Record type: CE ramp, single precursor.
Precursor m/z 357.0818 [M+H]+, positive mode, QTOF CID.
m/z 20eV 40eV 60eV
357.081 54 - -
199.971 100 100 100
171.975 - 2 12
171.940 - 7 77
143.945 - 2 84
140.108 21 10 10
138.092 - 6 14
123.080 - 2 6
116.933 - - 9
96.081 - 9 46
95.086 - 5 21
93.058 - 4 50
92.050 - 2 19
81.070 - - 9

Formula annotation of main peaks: 199.971 C7H7BrNO+; 171.975 C6H7BrN+; 171.940 C5H3BrNO+; 143.945 C4H3BrN+; 140.108 C8H14NO+; 138.092 C8H12NO+; 96.081 C6H10N+; 95.086 C7H11+. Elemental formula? C15H21BrN2O3. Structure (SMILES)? CCn1cc(Br)cc1C(=O)N1CCCC(CCC(=O)O)C1.
